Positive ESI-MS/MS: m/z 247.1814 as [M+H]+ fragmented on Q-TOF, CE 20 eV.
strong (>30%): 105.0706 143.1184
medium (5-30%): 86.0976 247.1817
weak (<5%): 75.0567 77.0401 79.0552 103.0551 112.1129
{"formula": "C15H22N2O", "smiles": "CNC(=O)N(CC1CCC1)C(C)c1ccccc1", "name": "1-(cyclobutylmethyl)-3-methyl-1-(1-phenylethyl)urea"}
